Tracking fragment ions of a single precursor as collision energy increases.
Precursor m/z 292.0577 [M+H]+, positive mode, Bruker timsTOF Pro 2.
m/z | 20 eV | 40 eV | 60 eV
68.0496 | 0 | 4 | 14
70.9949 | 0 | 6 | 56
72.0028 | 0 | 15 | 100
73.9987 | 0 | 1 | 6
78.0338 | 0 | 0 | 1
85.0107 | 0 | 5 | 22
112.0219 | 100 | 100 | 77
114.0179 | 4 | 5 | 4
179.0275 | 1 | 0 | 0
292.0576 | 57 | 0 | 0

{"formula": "C13H13N3OS2", "smiles": "CCc1cc2c(=O)n(Cc3nc(C)cs3)cnc2s1"}
